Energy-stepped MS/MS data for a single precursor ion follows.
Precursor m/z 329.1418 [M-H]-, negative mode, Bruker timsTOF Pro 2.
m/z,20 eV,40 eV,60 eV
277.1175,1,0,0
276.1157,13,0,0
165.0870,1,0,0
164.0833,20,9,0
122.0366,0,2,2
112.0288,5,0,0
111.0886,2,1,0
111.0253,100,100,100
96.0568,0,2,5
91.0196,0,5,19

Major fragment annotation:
276.1157 C14H15FN3O2-; 164.0833 C8H10N3O-; 111.0253 C6H4FO-
Molecular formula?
C17H19FN4O2
What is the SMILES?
n1(CCC#N)nc(C)cc1NC(=O)CCCOc1cccc(F)c1
